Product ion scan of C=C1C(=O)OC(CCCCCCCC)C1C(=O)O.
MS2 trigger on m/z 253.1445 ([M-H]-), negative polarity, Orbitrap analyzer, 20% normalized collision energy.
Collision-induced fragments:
- mz: 57.034 intensity: 3 annotation: C3H5O-
- mz: 141.128 intensity: 3 annotation: C9H17O-
- mz: 163.149 intensity: 3 annotation: C12H19-
- mz: 165.165 intensity: 5 annotation: C12H21-
- mz: 209.154 intensity: 100 annotation: C13H21O2-
- mz: 253.144 intensity: 24 annotation: C14H21O4-
